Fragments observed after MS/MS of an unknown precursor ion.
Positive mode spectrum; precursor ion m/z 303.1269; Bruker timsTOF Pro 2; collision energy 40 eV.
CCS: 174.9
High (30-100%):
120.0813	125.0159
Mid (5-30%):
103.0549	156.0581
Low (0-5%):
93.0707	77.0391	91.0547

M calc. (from [M+H]+): 303.1269 - 1.0073 = 302.1196 Da
formula_candidates=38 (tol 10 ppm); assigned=C17H19ClN2O; error=+3.4 ppm; rdbe=9
Sub-formulas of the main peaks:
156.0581 C8H11ClN+, loss of C9H9NO
125.0159 C7H6Cl+, loss of C10H14N2O; chlorobenzyl
120.0813 C8H10N+, loss of C9H10ClNO; phenylalanine immonium
103.0549 C8H7+, loss of C9H13ClN2O
93.0707 C7H9+, loss of C10H11ClN2O
These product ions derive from CN(Cc1cccc(Cl)c1)C(=O)C(N)Cc1ccccc1, molecular formula C17H19ClN2O.
